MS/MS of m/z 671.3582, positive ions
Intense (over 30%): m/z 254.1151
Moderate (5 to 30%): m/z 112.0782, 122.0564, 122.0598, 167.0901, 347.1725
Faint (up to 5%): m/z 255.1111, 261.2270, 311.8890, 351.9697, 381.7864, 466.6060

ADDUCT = [2M+Na]+
FORMULA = C20H24N2O2
RDBE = 10
GROUPS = amide; alcohol; benzene ring; pyridine; piperidine
SMILES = c1ccc(CC2(O)CCN(C(=O)c3ccc(C)c(C)c3)CC2)nc1
INSTRUMENT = Bruker timsTOF Pro 2
COLLISION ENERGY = 60 eV
CCS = 279.0
